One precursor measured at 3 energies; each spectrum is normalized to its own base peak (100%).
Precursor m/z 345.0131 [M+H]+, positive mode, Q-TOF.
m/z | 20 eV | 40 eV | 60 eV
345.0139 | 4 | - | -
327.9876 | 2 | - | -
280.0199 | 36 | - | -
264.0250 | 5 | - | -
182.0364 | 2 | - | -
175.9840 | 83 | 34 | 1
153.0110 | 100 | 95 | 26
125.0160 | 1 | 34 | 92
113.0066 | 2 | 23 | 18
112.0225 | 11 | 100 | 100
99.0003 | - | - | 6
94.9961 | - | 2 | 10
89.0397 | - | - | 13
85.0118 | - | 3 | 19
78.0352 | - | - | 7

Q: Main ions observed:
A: 175.9840 C5H6NO2S2+, 125.0160 C7H6Cl+, 112.0225 C5H6NS+, 89.0397 C7H5+, 85.0118 C4H5S+
Q: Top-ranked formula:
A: C13H13ClN2O3S2
Q: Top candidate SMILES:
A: Cc1c(Cl)cccc1C(=O)NCc1ccc(S(N)(=O)=O)s1
Q: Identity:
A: 3-chloro-2-methyl-N-[(5-sulfamoylthiophen-2-yl)methyl]benzamide
